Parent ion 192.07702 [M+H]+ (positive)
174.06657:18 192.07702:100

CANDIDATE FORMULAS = C9H9N3O2 (+1.4 ppm), C6H10FN3O3 (-4.6 ppm)
FORMULA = C9H9N3O2
FRAGMENTS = 174.06657 C9H8N3O+
SMILES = Cc1cc(C)n2ncc(C(=O)O)c2n1
NAME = 5,7-dimethylpyrazolo[1,5-a]pyrimidine-3-carboxylic acid
INSTRUMENT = Orbitrap ID-X
COLLISION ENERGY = NCE 20%
